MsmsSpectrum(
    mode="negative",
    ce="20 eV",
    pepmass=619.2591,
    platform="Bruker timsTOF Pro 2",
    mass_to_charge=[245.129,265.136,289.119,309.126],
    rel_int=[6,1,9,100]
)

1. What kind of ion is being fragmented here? [2M-H]-
2. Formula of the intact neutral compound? C15H19FN2O4
3. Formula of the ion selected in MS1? C30H37F2N4O8-
4. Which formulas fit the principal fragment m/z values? 309.126 C15H18FN2O4-, 289.119 C15H17N2O4-, 245.129 C14H17N2O2-
5. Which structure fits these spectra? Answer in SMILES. CC(C)Oc1ccc(C(=O)N2CC(F)CC2CC(=O)O)cn1
